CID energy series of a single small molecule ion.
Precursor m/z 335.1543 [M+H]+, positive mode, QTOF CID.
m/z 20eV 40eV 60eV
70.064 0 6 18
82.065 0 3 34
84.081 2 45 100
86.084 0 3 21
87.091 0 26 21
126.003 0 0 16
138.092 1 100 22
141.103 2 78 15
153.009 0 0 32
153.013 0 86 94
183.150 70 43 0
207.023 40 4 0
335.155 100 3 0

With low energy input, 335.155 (C16H23N4O2S+) is the prominent product ion; with high energy input, 84.081 (C5H10N+) is.
- Which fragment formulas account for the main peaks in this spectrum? 207.023 C9H7N2O2S+; 183.150 C10H19N2O+; 153.013 C6H5N2OS+; 141.103 C7H13N2O+; 138.092 C8H12NO+; 87.091 C4H11N2+; 86.084 C4H10N2+; 84.081 C5H10N+
- Which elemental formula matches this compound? C16H22N4O2S
- Putative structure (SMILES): CC1CN(C(=O)CCn2cnc3sccc3c2=O)CC1N(C)C
